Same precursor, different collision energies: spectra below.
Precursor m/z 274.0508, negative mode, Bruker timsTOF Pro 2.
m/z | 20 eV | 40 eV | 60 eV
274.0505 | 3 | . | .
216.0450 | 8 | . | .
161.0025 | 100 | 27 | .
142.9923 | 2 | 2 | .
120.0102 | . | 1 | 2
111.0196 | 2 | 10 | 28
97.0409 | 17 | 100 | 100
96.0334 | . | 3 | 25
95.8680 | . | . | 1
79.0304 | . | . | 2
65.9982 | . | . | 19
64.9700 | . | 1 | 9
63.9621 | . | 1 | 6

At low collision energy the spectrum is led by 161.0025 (C4H5N2O3S-); at high energy, 97.0409 (C4H5N2O-) takes over.
Adduct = [M-H]-
Fragments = 161.0025 C4H5N2O3S-, 97.0409 C4H5N2O-, 96.0334 C4H4N2O-, 65.9982 C3NO-
Formula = C9H13N3O5S
Smiles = OC(=O)CN(CC=C)S(=O)(=O)c1c(N)noc1C
